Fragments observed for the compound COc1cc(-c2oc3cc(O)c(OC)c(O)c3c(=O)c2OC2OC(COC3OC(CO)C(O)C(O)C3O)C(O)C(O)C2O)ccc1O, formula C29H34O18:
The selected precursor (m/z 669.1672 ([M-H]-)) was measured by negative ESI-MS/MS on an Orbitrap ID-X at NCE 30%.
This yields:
> m/z 329.0279, intensità 2
> m/z 330.0358, intensità 14
> m/z 344.0512, intensità 12
> m/z 345.0590, intensità 100
